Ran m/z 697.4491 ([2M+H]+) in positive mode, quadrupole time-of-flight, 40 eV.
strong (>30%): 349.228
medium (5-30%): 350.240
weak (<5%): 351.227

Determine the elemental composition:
C20H29FN2O2
Major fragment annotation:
349.228 C20H30FN2O2+
